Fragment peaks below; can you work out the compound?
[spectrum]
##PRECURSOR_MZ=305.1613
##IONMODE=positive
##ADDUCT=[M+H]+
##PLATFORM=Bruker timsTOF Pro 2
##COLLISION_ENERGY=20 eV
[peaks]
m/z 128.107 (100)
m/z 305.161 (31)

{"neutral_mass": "304.1535", "formula": "C15H20N4O3", "rdbe": "8", "smiles": "CC1CN(C(C)C(=O)Nc2ccc3[nH]c(=O)[nH]c3c2)CCO1"}
